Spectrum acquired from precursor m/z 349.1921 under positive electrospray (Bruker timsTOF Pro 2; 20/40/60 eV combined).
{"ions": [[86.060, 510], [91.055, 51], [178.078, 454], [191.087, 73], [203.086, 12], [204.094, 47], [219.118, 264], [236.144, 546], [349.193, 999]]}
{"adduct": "[M+H]+", "neutral_mass": "348.1838", "precursor_ion": "C22H25N2O2+", "fragments": "236.144 C17H18N+; 219.118 C17H15+; 191.087 C15H11+; 178.078 C14H10+; 86.060 C4H8NO+", "diagnostic_ions": "91.055 = benzyl/tropylium", "formula": "C22H24N2O2", "rdbe": "12", "groups": "amide; secondary amine; benzene ring; morpholine", "smiles": "O=C(NCC1CC2c3ccccc3C1c1ccccc12)C1COCCN1"}
